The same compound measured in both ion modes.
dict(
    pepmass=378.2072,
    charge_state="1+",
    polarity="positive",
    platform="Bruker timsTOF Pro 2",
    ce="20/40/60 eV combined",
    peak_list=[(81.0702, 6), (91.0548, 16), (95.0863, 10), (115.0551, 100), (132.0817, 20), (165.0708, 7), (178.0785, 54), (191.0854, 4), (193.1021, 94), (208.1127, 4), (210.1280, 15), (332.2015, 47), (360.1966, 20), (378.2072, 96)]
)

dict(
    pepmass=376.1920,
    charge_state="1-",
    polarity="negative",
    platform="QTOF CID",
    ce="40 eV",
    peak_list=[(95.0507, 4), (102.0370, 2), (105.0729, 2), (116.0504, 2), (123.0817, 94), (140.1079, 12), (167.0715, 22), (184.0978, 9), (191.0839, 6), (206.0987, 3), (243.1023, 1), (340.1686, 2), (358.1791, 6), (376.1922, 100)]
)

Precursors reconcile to 377.1999 from 378.2072 as [M+H]+, 377.1993 from 376.1920 as [M-H]-.
1. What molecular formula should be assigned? C24H27NO3
2. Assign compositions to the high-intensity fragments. from the [M+H]+ precursor, 332.2015 C23H26NO+, 193.1021 C15H13+, 178.0785 C14H10+, 132.0817 C9H10N+, 115.0551 C9H7+
3. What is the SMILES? C(C(=O)N1Cc2ccccc2CC1c1ccccc1)C1CCC(C(=O)O)CC1
